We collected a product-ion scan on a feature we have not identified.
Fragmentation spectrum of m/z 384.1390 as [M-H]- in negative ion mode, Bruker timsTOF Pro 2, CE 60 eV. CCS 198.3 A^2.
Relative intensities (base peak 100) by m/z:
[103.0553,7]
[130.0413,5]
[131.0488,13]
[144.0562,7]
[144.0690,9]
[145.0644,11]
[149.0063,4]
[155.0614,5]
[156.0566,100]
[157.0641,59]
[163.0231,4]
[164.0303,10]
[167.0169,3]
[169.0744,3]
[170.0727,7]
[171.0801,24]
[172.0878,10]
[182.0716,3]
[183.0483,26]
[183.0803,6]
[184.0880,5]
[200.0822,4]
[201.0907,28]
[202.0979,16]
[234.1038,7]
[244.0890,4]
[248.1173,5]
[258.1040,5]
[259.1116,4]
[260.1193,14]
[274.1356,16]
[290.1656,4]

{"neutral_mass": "385.1460", "precursor_ion": "C20H22N3O3S-", "fragments": "202.0979 C11H12N3O-; 183.0483 C9H11O2S-; 172.0878 C10H10N3-; 164.0303 C7H6N3S-; 156.0566 C9H6N3-; 144.0690 C9H8N2-; 144.0562 C8H6N3-; 103.0553 C8H7-", "formula": "C20H23N3O3S", "rdbe": "11", "groups": "aniline nitrogen; sulfonamide; benzene ring; imidazole", "smiles": "CC(C)c1ccccc1S(=O)(=O)Nc1ccc2[nH]c(C3CCCO3)nc2c1"}
